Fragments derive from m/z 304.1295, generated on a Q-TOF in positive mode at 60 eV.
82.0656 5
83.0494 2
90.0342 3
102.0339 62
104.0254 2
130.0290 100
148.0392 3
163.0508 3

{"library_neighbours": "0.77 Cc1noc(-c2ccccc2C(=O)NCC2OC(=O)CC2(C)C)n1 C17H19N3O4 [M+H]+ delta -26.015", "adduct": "[M+H]+", "neutral_mass": "303.1219", "candidate_formulas": "C7H19ClFN7O3 (+0.1 ppm), C15H17N3O4 (+1.0 ppm), C13H22NO5P (-4.4 ppm); 37 CHNOPSFCl formulas within 10 ppm", "formula": "C15H17N3O4", "fragments": "163.0508 C8H7N2O2+; 82.0656 C5H8N+", "smiles": "O=C(Cn1[nH]c(=O)c2ccccc2c1=O)NCC1CCOC1"}
